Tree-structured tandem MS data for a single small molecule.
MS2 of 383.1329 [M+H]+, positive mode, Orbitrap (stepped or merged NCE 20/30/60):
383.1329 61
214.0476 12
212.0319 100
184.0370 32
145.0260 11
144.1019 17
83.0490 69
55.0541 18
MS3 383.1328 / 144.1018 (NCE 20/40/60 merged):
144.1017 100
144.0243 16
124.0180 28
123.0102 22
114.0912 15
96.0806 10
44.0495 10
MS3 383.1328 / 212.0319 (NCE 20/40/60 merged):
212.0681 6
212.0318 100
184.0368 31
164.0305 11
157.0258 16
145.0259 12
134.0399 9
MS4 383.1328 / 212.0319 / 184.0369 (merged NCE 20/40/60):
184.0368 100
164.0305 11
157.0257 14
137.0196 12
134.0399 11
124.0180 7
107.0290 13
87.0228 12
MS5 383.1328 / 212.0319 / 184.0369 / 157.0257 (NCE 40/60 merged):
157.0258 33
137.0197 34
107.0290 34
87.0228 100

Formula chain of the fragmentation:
C17H18F3N4O3+, minus C10H4F3N3O gives C7H14NO2+
Provide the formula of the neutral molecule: C17H17F3N4O3
What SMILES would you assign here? O=C(c1cn(-c2cccc(C(F)(F)F)c2)nn1)N1CCOCC12CCOC2
